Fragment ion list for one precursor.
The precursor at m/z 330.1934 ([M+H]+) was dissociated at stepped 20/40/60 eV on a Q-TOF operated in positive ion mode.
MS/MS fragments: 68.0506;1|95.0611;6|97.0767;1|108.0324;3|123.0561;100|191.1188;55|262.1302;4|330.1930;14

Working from [M+H]+: M = 330.1934 - 1.0073 = 329.1861 Da.
Q: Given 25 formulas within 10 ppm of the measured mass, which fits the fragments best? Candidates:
C15H28N3O3P -2.1 ppm, 100%
C17H23N5O2 +2.9 ppm, 100%
C12H24ClN9 +5.5 ppm, 100%
Candidates C17H23N5O2 and C12H24ClN9 explain the spectrum equally; C17H23N5O2 is correct (+2.9 ppm, RDBE 9).
Peak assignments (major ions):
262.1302 C12H16N5O2+, loss of C5H8
191.1188 C11H15N2O+, loss of C6H9N3O
123.0561 C6H7N2O+, loss of C11H17N3O
95.0611 C5H7N2+, loss of C12H17N3O2
Proposed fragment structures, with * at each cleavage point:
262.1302 *n1ncc(C(=O)NCc2noc(C3CC3)n2)c1CC
191.1188 *C(=O)c1cnn(C2CCCC2)c1CC
123.0561 *Cc1noc(C2CC2)n1
95.0611 *c1cnn(*)c1CC
Correct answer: CCc1c(C(=O)NCc2noc(C3CC3)n2)cnn1C1CCCC1 with formula C17H23N5O2
